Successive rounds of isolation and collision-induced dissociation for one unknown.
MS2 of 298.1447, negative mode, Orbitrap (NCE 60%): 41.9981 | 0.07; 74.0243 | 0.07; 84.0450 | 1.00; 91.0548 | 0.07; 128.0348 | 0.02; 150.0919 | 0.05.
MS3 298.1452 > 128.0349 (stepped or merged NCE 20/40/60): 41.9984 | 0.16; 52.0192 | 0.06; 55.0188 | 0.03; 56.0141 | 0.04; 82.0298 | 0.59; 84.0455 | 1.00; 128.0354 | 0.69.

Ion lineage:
C18H20NO3- -(C13H14)-> C5H6NO3-
1. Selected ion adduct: [M-H]-
2. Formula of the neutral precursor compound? C18H21NO3
3. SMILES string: O=C(O)CN(CCc1ccccc1)C(=O)C1CC2C=CC1C2
